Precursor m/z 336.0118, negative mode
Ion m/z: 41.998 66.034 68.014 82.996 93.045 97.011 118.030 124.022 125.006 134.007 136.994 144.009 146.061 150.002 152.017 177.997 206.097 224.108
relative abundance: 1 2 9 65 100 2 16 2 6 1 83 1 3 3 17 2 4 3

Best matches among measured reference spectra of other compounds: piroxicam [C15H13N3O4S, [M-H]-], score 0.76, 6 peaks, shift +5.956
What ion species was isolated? [M-H]-
Formulas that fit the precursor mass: C13H11N3O4S2 (-0.1 ppm), C11H11ClF2N3O3P (-1.1 ppm), C15H6F3NO5 (-2.2 ppm), C7H14Cl2FN5O3S (+3.7 ppm), C10H4FN7O6 (-4.8 ppm); 49 CHNOPSFCl formulas within 5 ppm
Give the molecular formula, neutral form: C13H11N3O4S2
Annotate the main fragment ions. 152.017 C7H6NOS-, 136.994 C6H3NOS-, 93.045 C5H5N2-, 82.996 C4H3S-, 68.014 C3H2NO-
Which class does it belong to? Amino acids, peptides, and analogues
Give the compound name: tenoxicam
Structure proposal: CN1C(C(=O)Nc2ccccn2)=C(O)c2sccc2S1(=O)=O
Instrument: Orbitrap ID-X
CE: 60% (normalized)
